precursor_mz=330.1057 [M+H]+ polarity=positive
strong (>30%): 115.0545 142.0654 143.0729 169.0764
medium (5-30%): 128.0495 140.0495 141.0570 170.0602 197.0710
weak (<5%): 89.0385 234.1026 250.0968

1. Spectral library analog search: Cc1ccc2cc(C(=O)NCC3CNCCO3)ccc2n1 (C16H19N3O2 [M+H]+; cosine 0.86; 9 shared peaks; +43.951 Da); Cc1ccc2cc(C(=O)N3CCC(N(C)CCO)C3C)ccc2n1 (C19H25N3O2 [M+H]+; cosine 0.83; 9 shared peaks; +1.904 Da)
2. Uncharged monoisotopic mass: 329.0976
3. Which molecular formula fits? C17H13F2N3O2
4. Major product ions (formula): 169.0764 C11H9N2+, 143.0729 C10H9N+, 142.0654 C10H8N+
5. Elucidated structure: Cc1ccc2cc(C(=O)Nc3ncccc3OC(F)F)ccc2n1
6. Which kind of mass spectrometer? Bruker timsTOF Pro 2
7. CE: 60 eV
8. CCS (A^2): 175.5
